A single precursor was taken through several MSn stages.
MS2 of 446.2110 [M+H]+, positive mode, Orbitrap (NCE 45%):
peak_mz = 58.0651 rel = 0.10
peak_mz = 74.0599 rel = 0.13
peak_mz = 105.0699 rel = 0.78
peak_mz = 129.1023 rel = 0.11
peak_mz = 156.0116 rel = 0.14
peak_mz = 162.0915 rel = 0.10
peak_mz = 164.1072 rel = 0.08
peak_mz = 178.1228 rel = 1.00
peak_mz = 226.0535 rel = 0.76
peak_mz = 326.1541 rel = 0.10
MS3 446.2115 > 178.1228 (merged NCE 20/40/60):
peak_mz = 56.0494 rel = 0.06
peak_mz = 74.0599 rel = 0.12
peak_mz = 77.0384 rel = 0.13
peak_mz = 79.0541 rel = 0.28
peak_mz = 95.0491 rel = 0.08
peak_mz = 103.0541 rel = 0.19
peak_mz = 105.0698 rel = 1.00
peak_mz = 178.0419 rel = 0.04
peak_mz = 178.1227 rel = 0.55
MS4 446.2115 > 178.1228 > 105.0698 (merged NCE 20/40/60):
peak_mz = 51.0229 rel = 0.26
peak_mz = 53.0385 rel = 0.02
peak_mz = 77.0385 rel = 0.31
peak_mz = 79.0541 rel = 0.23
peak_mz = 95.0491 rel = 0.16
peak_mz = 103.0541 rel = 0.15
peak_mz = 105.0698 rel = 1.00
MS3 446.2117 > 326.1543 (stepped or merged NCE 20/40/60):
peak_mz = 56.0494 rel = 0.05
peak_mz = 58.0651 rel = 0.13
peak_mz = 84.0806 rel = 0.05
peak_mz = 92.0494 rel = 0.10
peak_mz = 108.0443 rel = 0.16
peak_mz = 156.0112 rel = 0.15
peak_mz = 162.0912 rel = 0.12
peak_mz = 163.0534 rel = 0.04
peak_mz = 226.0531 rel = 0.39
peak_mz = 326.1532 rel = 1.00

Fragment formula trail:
C23H32N3O4S+ -(C12H16N2O3S)-> C11H16NO+ -(C3H7NO)-> C8H9+
Q: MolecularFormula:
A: C23H31N3O4S
Q: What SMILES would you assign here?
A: CC(C)C(=O)Nc1ccc(S(=O)(=O)NCCCN2CCOC(c3ccccc3)C2)cc1
